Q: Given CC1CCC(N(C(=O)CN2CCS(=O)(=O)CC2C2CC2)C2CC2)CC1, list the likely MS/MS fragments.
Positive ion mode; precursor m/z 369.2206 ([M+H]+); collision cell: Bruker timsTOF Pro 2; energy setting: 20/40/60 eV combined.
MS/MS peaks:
W [below 5%]: [67.0552 80.0503 94.0657 120.0119 123.1044 146.0276 273.1278]
M [5-30%]: [108.0814 122.0971 154.1598]
S [above 30% of base peak]: [188.0747 369.2214]
CCS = 194.4
